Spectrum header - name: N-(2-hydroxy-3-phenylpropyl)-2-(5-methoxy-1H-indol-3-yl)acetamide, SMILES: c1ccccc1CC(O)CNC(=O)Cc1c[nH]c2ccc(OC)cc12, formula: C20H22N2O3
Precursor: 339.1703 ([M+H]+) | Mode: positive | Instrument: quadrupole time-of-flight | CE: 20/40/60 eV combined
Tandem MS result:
dominant (above 30% of base peak): [117.0652, 145.0528 [C9H7NO+], 160.0765 [C10H10NO+]]
intermediate (5-30%): [91.0546 [C7H7+], 115.0548 [C9H7+], 134.0969 [C9H12N+], 152.1075 [C9H14NO+], 217.0980 [C12H13N2O2+], 321.1603 [C20H21N2O2+], 339.1709 [C20H23N2O3+]]
minor (below 5%): [118.0738]
CCS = 182.2
